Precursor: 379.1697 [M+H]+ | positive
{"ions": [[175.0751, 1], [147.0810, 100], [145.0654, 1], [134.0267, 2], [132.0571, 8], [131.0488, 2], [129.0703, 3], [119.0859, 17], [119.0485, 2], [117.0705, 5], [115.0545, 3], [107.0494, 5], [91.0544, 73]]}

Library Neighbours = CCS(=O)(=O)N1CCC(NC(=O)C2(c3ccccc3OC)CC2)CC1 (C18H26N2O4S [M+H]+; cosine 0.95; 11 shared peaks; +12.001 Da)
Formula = C19H26N2O4S
Smiles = COc1ccccc1C1(C(=O)NC2CCN(S(=O)(=O)C3CC3)CC2)CC1
Instrument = Bruker timsTOF Pro 2
Collision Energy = 40 eV
Ccs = 186.4
